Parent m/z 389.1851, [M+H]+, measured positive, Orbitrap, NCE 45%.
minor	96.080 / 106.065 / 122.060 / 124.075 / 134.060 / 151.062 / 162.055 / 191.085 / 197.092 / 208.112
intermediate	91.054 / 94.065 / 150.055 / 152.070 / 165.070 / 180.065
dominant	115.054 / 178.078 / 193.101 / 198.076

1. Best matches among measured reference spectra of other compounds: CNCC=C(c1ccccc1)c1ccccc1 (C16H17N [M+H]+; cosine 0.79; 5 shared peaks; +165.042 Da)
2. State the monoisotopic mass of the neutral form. 388.1787
3. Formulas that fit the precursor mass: C19H33ClN2S2 (+1.2 ppm), C17H21FN8O2 (+1.7 ppm), C24H24N2O3 (-2.2 ppm); 48 CHNOPSFCl formulas within 5 ppm
4. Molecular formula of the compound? C24H24N2O3
5. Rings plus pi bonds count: 14
6. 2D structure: C1CC(c2nc(C(=O)N3Cc4ccccc4C(c4ccccc4)C3)co2)CCO1
7. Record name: 2-[2-(oxan-4-yl)-1,3-oxazole-4-carbonyl]-4-phenyl-1,2,3,4-tetrahydroisoquinoline
